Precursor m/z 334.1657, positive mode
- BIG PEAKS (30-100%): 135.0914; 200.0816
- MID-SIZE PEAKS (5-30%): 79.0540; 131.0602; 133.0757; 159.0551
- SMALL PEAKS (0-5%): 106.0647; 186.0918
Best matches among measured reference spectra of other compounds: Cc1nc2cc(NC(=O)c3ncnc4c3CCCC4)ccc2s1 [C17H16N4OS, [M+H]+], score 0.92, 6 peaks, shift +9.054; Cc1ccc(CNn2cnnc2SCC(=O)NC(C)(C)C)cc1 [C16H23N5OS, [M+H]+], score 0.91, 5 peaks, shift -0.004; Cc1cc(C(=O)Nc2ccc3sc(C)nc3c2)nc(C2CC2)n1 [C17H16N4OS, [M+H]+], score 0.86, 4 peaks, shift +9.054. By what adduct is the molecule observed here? [M+H]+. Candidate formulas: C15H24FNO6 (-1.0 ppm), C19H19N5O (-1.6 ppm), C13H24ClF4N3 (-3.2 ppm), C12H25F2NO7 (-4.5 ppm); 17 CHNOPSFCl formulas within 5 ppm. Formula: C19H19N5O. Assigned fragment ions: 200.0816 C11H10N3O+, 159.0551 C9H7N2O+, 135.0914 C8H11N2+, 133.0757 C8H9N2+, 131.0602 C8H7N2+, 79.0540 C6H7+. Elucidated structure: Cc1cc(NC(=O)c2ncnc3c2CCCC3)n(-c2ccccc2)n1. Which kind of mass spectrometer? Orbitrap ID-X. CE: NCE 60%.
